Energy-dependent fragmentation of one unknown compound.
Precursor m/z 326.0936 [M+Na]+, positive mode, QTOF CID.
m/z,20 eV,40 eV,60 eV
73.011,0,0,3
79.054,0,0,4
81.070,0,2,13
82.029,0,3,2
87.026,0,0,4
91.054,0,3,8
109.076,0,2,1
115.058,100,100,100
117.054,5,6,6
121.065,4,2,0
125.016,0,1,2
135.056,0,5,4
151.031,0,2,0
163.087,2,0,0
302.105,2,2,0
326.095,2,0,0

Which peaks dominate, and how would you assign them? 115.058 C6H11S+, 81.070 C6H9+. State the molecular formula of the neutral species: C15H17N3O2S. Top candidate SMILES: C(=O)(OCC1CCSCC1)c1cccc(-n2cccn2)n1.
